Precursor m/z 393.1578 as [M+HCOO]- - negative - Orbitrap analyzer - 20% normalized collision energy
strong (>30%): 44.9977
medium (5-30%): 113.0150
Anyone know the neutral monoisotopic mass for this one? 348.1598. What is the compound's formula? C17H21FN4O3. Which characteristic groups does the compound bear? amide, pyrimidine, aryl fluoride. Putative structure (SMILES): Cc1noc(C)c1CC(=O)NC1CCC(Oc2ncc(F)cn2)CC1.
